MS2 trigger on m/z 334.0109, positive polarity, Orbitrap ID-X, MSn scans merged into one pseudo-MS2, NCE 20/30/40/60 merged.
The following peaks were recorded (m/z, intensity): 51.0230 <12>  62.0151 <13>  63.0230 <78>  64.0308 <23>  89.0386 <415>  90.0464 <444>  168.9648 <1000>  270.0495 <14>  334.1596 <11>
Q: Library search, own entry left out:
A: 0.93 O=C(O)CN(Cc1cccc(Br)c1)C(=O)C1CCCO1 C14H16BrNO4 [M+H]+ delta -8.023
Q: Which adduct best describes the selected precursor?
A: [M+H]+
Q: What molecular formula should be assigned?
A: C12H16BrNO3S
Q: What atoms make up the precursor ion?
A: C12H17BrNO3S+
Q: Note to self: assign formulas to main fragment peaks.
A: 168.9648 C7H6Br+, 90.0464 C7H6+, 89.0386 C7H5+
Q: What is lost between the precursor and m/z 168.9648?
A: C5H11NO3S
Q: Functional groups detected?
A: amide; sulfone; benzene ring; aryl bromide
Q: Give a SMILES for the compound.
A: CCN(C)C(=O)CS(=O)(=O)Cc1ccc(Br)cc1
